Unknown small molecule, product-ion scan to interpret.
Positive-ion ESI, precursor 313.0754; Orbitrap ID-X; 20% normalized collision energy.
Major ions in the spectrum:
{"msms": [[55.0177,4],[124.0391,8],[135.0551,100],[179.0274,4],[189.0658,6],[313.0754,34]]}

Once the [M+H]+ adduct is accounted for, M = 313.0754 - 1.0073 = 312.0681 Da.
5 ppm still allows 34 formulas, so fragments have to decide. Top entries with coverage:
C15H12N4O2S +0.1 ppm, 100%
C14H14ClFN2O3 +1.4 ppm, 100%
C12H10F2N4O4 +3.6 ppm, 97%
C12H13FN4O3S -3.6 ppm, 100%
C8H15ClFN6O2P +4.7 ppm, 100%
Tied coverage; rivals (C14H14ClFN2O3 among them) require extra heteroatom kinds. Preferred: C15H12N4O2S, +0.1 ppm, RDBE 12.
Taking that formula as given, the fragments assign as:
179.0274 C8H7N2OS+, loss of C7H6N2O
135.0551 C7H7N2O+, loss of C8H6N2OS
55.0177 C3H3O+, loss of C12H10N4OS
Spectrum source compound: c1(-c2noc(C3CN(C(=O)c4cccnc4)C3)n2)ccsc1, C15H12N4O2S.
